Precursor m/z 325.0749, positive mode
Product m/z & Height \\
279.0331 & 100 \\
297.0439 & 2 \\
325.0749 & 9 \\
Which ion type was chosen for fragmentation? [M+H]+
What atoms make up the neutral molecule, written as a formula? C15H14ClFN2O3
Propose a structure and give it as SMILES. CCOC(=O)c1nn(-c2ccc(F)cc2Cl)c(C)c1C(C)=O
Instrument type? Orbitrap ID-X
Energy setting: NCE 15%
